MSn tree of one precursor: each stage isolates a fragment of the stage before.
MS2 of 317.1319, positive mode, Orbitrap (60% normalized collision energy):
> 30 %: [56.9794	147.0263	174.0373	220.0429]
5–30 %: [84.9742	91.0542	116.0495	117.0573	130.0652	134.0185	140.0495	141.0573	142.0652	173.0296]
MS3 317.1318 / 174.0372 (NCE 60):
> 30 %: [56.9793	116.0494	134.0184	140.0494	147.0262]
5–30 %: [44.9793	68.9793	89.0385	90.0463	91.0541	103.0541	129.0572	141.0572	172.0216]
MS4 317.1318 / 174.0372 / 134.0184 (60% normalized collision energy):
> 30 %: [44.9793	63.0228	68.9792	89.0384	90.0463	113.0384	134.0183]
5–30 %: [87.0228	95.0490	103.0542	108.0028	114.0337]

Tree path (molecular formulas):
C17H21N2O2S+, minus C7H13NO2 gives C10H8NS+, minus C2H2N gives C8H6S+
1. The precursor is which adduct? [M+H]+
2. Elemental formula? C17H20N2O2S
3. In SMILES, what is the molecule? Cc1ccccc1-c1nc(C(=O)N2CCOCC(C)C2)cs1
